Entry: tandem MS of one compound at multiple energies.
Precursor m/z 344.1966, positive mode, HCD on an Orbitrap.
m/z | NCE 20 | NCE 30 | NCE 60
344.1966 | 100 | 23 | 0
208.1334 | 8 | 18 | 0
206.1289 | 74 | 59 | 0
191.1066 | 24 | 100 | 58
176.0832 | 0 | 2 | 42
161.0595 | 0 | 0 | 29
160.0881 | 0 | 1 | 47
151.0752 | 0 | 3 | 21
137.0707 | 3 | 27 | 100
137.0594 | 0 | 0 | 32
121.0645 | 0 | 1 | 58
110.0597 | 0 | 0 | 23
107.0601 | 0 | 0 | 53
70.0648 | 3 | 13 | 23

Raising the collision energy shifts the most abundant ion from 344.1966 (C19H26N3O3+) to 137.0707 (C7H9N2O+).
Question: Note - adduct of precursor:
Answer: [M+H]+
Question: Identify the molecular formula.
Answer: C19H25N3O3
Question: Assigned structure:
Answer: COc1ccc(C2CCCN2Cc2n[nH]c3c2COCC3)c(OC)c1
